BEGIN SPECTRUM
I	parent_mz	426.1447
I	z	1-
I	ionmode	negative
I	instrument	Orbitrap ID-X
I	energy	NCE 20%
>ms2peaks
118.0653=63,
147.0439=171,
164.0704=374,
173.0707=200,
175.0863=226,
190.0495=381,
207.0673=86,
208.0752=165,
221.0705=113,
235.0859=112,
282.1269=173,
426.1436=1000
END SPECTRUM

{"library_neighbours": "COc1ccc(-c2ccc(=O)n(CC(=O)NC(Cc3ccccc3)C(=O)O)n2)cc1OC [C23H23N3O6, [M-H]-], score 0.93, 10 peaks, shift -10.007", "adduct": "[M-H]-", "formula": "C25H21N3O4", "groups": "carboxylic acid, amide, benzene ring", "smiles": "O=C(Cn1nc(-c2cccc3ccccc23)ccc1=O)NC(Cc1ccccc1)C(=O)O"}
